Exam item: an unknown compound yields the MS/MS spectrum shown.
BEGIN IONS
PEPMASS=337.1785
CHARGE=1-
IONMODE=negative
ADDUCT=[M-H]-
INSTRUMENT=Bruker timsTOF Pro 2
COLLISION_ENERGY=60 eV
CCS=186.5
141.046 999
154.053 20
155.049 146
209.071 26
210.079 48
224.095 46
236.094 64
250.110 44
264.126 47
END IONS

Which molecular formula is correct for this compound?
C18H22N6O
Please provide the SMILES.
Cn1c(-c2c[nH]c3ccccc23)nnc1N1CCCC(CC(N)=O)C1
